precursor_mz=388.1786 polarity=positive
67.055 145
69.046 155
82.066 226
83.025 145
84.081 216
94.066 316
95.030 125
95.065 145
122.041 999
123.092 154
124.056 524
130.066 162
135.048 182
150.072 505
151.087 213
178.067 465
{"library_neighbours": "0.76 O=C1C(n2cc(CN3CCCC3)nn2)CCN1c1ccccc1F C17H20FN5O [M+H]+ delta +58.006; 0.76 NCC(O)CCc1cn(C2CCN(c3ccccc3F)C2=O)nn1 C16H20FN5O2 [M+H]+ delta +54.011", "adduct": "[M+H]+", "formula": "C19H22FN5O3", "fragments": "178.067 C10H9FNO+, 150.072 C9H9FN+, 124.056 C7H7FN+, 122.041 C7H5FN+, 82.066 C5H8N+", "groups": "lactam, urea, benzene ring, piperidine, aryl fluoride", "smiles": "Cc1noc(C2CCN(C(=O)NC3CCN(c4ccccc4F)C3=O)CC2)n1", "instrument": "Bruker timsTOF Pro 2", "collision_energy": "60 eV", "ccs": "196.8"}
